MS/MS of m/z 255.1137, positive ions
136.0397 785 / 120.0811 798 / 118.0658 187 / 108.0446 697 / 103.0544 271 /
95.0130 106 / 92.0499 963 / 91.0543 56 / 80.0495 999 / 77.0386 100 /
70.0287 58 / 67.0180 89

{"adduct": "[M+H]+", "candidate_formulas": "C10H17F3N2S (-0.1 ppm), C15H14N2O2 (+3.5 ppm), C9H16F2N2O4 (-5.5 ppm), C7H19ClN6S (-6.4 ppm); 19 CHNOPSFCl formulas within 10 ppm", "formula": "C15H14N2O2", "rdbe": "10", "smiles": "Cc1cc(=O)c(C(=O)N2CCc3ccccc32)c[nH]1", "name": "5-(2,3-dihydro-1H-indole-1-carbonyl)-2-methyl-1,4-dihydropyridin-4-one", "instrument": "Bruker timsTOF Pro 2", "collision_energy": "60 eV", "ccs": "157.6"}
